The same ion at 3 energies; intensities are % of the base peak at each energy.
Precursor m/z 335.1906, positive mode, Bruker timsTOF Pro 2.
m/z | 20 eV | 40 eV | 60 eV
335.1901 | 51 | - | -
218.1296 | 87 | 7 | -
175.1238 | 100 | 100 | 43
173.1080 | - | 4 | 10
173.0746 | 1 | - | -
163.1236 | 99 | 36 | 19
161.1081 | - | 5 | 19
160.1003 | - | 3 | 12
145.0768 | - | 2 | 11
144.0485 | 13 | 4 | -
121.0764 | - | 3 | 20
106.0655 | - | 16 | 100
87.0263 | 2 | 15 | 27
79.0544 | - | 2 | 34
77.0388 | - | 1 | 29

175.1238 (C11H15N2+) is most intense at low collision energy but is overtaken by 106.0655 (C7H8N+) at high collision energy.
How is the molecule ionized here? [M+H]+
Which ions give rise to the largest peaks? 218.1296 C12H16N3O+, 175.1238 C11H15N2+, 163.1236 C10H15N2+, 161.1081 C10H13N2+, 160.1003 C10H12N2+, 145.0768 C9H9N2+, 144.0485 C6H10NOS+, 121.0764 C7H9N2+
Candidate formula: C17H26N4OS
Proposed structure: Cc1ccc(CNC(=O)N(C)C2CCSC2)c(N2CCCC2)n1
